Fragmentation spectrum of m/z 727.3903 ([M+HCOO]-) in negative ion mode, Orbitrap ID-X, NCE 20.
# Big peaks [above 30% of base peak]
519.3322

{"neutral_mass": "682.3928", "precursor_ion": "C37H59O14-", "fragments": "519.3322 C30H47O7-", "formula": "C36H58O12", "rdbe": "8", "smiles": "CC1(C)CCC2(C(=O)OC3OC(CO)C(O)C(O)C3O)CCC3(C)C(=CCC4C5(C)CC(O)C(O)C(CO)(CO)C5CCC43C)C2C1O"}
